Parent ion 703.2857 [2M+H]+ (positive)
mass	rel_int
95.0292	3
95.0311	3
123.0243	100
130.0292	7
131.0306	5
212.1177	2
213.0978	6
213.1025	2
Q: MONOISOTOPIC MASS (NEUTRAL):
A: 351.1383
Q: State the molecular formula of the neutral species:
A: C20H18FN3O2
Q: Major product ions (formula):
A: 130.0292 C8H4NO+, 123.0243 C7H4FO+
Q: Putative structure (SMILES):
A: N#Cc1cccc(C(=O)N2CCC(NC(=O)c3ccc(F)cc3)CC2)c1
Q: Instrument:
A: Bruker timsTOF Pro 2
Q: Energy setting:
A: 60 eV
Q: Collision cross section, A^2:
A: 262.3
